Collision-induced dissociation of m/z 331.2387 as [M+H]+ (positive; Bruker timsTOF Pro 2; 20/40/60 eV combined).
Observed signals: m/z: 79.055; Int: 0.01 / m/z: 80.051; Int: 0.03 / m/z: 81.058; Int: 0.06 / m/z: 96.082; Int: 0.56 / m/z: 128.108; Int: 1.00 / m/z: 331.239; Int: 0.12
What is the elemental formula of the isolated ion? C20H31N2O2+. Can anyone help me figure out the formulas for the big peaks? 128.108 C7H14NO+; 96.082 C6H10N+; 81.058 C5H7N+; 80.051 C5H6N+. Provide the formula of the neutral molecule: C20H30N2O2. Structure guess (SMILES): COC1CN(C)C(C)(C(=O)N2CCC(Cc3ccccc3)CC2)C1.
